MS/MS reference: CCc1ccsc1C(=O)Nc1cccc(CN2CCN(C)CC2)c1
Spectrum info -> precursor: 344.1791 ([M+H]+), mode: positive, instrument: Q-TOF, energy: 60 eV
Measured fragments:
77.0385	24	C6H5+
78.0336	5	C5H4N+
104.0498	22	C7H6N+
109.0111	12	C6H5S+
111.0264	5	C6H7S+
132.0449	100	C8H6NO+
137.0060	16	C7H5OS+
139.0216	19	C7H7OS+
154.0657	12	C11H8N+
165.0704	3
167.0733	6
168.0805	5
182.0606	9
183.0675	6	C12H9NO+
196.0759	7
210.0900	3
